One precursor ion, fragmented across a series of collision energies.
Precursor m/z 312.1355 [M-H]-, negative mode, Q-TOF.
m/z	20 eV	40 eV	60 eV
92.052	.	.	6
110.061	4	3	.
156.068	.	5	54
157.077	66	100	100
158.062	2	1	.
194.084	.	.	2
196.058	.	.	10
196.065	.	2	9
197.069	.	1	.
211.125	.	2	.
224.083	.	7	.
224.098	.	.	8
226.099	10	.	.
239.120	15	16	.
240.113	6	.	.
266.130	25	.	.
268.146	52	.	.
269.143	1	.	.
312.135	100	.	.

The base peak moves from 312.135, C17H18N3O3-, at the lowest energy to 157.077, C10H9N2-, at the highest.
Main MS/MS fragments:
268.146 C16H18N3O-, 266.130 C16H16N3O-, 239.120 C15H15N2O-, 157.077 C10H9N2-, 156.068 C7H10NO3-
What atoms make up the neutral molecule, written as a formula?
C17H19N3O3
Output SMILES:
Cc1cc(C(=O)N2CCCC2(C)C(=O)O)ccc1-n1cccn1
